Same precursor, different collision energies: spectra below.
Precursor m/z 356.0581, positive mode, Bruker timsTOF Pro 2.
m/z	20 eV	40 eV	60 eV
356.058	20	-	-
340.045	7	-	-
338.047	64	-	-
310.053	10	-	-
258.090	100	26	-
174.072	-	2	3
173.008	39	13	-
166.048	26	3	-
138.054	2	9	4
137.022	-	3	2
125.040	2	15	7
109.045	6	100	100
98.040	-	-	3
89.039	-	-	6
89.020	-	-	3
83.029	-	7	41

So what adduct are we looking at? [M+H]+. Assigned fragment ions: 338.047 C13H12F4NO3S+, 310.053 C12H12F4NO2S+, 166.048 C6H7F3NO+, 109.045 C4H7F2O+. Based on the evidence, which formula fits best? C13H13F4NO4S. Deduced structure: Cc1cccc(S(=O)(=O)N2CC(C(=O)O)C(C(F)(F)F)C2)c1F.
